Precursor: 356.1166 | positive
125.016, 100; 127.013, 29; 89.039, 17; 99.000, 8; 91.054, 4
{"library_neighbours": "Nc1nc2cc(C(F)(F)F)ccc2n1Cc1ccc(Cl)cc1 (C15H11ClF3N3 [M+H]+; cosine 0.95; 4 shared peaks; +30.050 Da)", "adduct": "[M+H]+", "candidate_formulas": "C12H17F4N5OS (+0.9 ppm), C15H19FN3O4P (-1.1 ppm), C19H18ClN3O2 (+1.6 ppm), C10H19F5N3O3P (+2.5 ppm), C20H13N5O2 (+6.8 ppm); 85 CHNOPSFCl formulas within 10 ppm", "formula": "C19H18ClN3O2", "fragments": "125.016 C7H6Cl+; 91.054 C7H7+; 89.039 C7H5+", "smiles": "Cc1ccc(-c2noc(CCC(=O)NCc3cccc(Cl)c3)n2)cc1", "instrument": "Bruker timsTOF Pro 2", "collision_energy": "60 eV", "ccs": "190.1"}
